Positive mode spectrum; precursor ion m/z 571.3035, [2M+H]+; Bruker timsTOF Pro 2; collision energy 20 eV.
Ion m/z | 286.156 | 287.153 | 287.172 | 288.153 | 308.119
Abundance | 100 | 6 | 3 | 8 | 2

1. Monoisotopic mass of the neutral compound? 285.1477
2. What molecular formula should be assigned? C16H19N3O2
